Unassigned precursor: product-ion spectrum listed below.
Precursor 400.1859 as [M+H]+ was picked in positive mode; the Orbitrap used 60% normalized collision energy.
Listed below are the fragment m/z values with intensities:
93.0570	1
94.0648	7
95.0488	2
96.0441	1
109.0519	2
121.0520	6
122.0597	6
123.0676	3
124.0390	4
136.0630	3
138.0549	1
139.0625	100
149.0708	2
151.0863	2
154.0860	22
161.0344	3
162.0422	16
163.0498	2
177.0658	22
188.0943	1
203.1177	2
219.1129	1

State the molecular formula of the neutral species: C21H25N3O5
Give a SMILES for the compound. COc1cccc(NC(=O)Nc2ccc3c(c2)N(C)C(=O)C(C)(C)CO3)c1OC
